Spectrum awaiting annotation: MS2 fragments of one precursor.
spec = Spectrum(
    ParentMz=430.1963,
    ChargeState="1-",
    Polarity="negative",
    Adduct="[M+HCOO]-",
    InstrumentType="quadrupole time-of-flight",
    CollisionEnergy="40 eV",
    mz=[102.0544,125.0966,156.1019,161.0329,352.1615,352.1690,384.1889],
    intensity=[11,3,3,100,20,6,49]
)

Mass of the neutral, [M+HCOO]- basis: 430.1963 - 44.9982 = 385.1981 Da
Taking C19H26F3N3O2 from the 60 candidates at 10 ppm (+1.0 ppm error, RDBE 7).
Here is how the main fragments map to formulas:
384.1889 C19H25F3N3O2-, loss of formic acid from the adduct (CH2O2)
352.1615 C18H21F3N3O-, loss of C2H6O3
161.0329 C6H4F3N2-, loss of C14H23NO4
156.1019 C8H14NO2-, loss of C12H13F3N2O2
102.0544 C4H8NO2-, loss of C16H19F3N2O2
Thus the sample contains N-{8,8-dimethyl-2-[5-(trifluoromethyl)pyridin-2-yl]-2-azabicyclo[4.2.0]octan-7-yl}-3-methoxypropanamide (C19H26F3N3O2), drawn as COCCC(=O)NC1C2CCCN(c3ccc(C(F)(F)F)cn3)C2C1(C)C.
